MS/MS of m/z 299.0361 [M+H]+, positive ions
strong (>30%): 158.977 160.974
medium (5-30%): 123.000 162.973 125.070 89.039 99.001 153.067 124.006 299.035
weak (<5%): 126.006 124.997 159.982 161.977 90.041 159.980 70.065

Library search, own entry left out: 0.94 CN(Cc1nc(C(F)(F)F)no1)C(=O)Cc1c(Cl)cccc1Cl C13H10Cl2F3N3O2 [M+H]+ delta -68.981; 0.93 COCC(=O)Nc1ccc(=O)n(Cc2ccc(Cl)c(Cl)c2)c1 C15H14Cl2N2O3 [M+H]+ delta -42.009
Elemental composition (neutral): C13H12Cl2N2O2
Interpreted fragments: 158.977 C7H5Cl2+, 153.067 C7H9N2O2+, 125.070 C6H9N2O+, 123.000 C7H4Cl+, 89.039 C7H5+
Total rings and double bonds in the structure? 8
What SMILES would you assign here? O=C1CN(C2CC2)C(=O)N1Cc1ccc(Cl)cc1Cl
Which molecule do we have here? 1-cyclopropyl-3-[(2,4-dichlorophenyl)methyl]imidazolidine-2,4-dione
Instrument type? Bruker timsTOF Pro 2
Energy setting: 20/40/60 eV combined
Collision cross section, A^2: 160.5
